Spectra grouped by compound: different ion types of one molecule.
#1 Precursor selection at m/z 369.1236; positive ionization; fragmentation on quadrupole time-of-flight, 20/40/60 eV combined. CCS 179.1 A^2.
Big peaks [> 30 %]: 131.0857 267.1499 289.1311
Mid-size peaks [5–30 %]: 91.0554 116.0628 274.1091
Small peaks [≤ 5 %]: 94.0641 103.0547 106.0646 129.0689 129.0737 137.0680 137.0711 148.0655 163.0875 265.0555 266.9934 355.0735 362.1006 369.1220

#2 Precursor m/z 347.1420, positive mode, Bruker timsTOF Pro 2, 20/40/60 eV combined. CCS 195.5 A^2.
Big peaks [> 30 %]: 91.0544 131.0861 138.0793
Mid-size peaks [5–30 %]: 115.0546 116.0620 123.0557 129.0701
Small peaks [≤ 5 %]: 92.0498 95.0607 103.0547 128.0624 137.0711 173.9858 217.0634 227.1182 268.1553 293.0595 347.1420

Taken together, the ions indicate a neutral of 346.1344 from 369.1236 as [M+Na]+, 346.1347 from 347.1420 as [M+H]+.
1. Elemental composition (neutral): C18H22N2O3S
2. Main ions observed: from the [M+H]+ precursor, 138.0793 C7H10N2O+, 131.0861 C10H11+, 129.0701 C10H9+, 116.0620 C9H8+, 91.0544 C7H7+
3. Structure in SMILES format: COc1cc(NC2CC(c3ccccc3)C2)ccc1NS(C)(=O)=O
